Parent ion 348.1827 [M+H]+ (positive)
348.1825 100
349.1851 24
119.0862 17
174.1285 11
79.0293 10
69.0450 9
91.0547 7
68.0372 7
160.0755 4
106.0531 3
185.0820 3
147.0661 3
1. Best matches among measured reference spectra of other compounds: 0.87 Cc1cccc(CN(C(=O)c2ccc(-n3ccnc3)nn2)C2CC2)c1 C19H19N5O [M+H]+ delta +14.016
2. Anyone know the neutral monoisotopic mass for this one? 347.1746
3. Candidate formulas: C12H23ClFN9 (+1.5 ppm), C20H21N5O (+2.3 ppm), C16H27ClFN3O2 (-6.2 ppm), C13H26N5O4P (+9.2 ppm); 39 CHNOPSFCl formulas within 10 ppm
4. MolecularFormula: C20H21N5O
5. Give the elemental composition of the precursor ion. C20H22N5O+
6. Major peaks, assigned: 174.1285 C12H16N+; 119.0862 C9H11+; 91.0547 C7H7+; 79.0293 C4H3N2+; 69.0450 C3H5N2+
7. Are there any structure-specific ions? 91.0547 = benzyl/tropylium
8. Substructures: amide, benzene ring, imidazole
9. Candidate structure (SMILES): CCc1ccc(CN(C(=O)c2ccc(-n3ccnc3)nn2)C2CC2)cc1
10. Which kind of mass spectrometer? Bruker timsTOF Pro 2
11. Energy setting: stepped 20/40/60 eV
12. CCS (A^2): 196.8
